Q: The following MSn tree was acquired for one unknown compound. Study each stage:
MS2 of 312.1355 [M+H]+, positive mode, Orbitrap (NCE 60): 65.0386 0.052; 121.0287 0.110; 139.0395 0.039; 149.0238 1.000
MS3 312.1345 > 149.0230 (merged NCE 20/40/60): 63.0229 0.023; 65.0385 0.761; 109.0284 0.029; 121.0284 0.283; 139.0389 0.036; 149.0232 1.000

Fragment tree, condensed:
C17H18N3O3+ -(C9H13N3)-> C8H5O3+
Question: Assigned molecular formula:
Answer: C17H17N3O3
Question: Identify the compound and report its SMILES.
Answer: O=C(c1ccc2c(c1)OCO2)N1CCC(Nc2cccnc2)C1
